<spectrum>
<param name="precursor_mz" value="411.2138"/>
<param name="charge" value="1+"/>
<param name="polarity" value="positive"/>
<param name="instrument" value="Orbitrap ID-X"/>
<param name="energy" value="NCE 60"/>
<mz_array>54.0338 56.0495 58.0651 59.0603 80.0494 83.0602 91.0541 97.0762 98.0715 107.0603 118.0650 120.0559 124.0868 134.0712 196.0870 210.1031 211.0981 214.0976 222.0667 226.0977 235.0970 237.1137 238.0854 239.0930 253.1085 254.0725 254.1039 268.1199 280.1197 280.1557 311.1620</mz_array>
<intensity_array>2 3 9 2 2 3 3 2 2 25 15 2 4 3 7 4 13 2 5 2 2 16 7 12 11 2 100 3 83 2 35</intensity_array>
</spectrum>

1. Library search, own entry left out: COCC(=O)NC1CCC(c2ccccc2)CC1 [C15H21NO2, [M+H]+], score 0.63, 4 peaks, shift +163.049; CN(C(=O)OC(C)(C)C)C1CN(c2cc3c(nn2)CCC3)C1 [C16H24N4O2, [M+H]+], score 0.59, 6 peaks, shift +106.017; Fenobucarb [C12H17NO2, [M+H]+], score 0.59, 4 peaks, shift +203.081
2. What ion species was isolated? [M+H]+
3. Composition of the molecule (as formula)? C21H26N6O3
4. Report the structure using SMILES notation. CN(CCNc1ccc2ncc(-c3ccc(C(N)=O)cc3)n2n1)C(=O)OC(C)(C)C
